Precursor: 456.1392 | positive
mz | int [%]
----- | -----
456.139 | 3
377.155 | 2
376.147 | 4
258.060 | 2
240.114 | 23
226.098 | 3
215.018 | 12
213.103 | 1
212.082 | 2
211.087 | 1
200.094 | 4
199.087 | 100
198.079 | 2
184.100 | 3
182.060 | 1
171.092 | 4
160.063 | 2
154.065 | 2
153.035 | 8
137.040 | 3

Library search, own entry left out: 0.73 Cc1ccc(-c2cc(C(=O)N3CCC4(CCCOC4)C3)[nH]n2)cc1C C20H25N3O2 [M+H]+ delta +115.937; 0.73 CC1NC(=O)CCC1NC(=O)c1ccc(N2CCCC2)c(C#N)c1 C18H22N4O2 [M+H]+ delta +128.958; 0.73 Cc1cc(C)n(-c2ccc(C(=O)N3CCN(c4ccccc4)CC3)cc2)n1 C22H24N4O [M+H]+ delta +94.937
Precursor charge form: [M+H]+
Neutral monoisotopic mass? 455.1315
Based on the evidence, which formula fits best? C23H22FN3O4S
Chemotaxonomic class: Organoheterocyclic compounds / Benzoxazepines
SMILES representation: Cc1c(C(=O)N2CCOc3ccc(-c4ccc(N)nc4)cc3C2)ccc(S(C)(=O)=O)c1F
MS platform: Orbitrap ID-X
CE: NCE 60
